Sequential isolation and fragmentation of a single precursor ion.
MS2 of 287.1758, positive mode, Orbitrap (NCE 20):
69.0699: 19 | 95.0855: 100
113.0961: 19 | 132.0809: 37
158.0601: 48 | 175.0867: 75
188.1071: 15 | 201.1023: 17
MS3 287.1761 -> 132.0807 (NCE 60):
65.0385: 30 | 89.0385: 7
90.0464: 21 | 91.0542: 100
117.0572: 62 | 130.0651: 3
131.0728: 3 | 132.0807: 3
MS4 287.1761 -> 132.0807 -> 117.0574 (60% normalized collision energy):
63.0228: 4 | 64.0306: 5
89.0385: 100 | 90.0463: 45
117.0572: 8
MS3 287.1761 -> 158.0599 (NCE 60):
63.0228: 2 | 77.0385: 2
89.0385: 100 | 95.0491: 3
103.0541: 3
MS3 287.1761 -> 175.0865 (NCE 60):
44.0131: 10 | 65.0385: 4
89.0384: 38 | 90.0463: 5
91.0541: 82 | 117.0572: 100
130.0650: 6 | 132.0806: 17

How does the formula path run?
C17H23N2O2+ -(C8H13NO2)-> C9H10N+ -(CH3)-> C8H7N+
C17H23N2O2+ -(C7H15NO)-> C10H8NO+
C17H23N2O2+ -(C7H12O)-> C10H11N2O+
Q: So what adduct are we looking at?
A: [M+H]+
Q: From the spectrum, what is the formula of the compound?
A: C17H22N2O2
Q: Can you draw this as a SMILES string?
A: CC1(C)CC(NC(=O)c2cc3ccccc3n2C)CCO1
